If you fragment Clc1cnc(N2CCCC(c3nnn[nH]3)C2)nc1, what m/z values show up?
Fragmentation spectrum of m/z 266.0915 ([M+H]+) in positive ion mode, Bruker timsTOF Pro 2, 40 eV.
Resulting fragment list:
112.9911 41 C4H2ClN2+
115.0067 16 C4H4ClN2+
129.0223 13
130.0172 36 C4H5ClN3+
140.0018 19 C5H3ClN3+
142.0177 85 C5H5ClN3+
154.0171 14 C6H5ClN3+
156.0333 95 C6H7ClN3+
166.0176 17 C7H5ClN3+
168.0330 100 C7H7ClN3+
180.0334 13 C8H7ClN3+
182.0491 41 C8H9ClN3+
193.0287 68
194.0485 15 C9H9ClN3+
196.0641 30 C9H11ClN3+
221.0592 7
Ion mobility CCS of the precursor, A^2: 154.6
